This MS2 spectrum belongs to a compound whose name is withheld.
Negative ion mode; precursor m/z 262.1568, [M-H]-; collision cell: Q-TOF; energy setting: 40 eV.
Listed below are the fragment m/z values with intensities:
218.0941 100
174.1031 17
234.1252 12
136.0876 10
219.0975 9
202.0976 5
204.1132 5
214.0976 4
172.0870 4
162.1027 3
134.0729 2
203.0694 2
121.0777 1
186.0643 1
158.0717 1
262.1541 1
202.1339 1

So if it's [M-H]-, the molecule itself is 262.1568 + 1.0073 = 263.1641 Da.
Candidates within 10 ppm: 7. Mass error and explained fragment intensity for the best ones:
C7H21N9S +0.1 ppm, 71%
C14H21N3O2 +2.7 ppm, 92%
C12H26NO3P -3.6 ppm, 71%
C7H18FN9O +8.5 ppm, 91%
The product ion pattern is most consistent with C14H21N3O2 (mass error +2.7 ppm, RDBE 6).
Taking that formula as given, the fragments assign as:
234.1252 C12H16N3O2-, loss of ethylene (C2H4)
218.0941 C11H12N3O2-, loss of C3H8
214.0976 C12H12N3O-, loss of C2H8O
204.1132 C11H14N3O-, loss of C3H6O
202.0976 C11H12N3O-, loss of C3H8O
174.1031 C10H12N3-, loss of C4H8O2
172.0870 C10H10N3-, loss of C4H10O2
136.0876 C7H10N3-, loss of C7H10O2
Best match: 1-(methoxymethyl)-N-[2-(propan-2-yl)pyrimidin-5-yl]cyclobutane-1-carboxamide (C14H21N3O2), SMILES COCC1(C(=O)Nc2cnc(C(C)C)nc2)CCC1
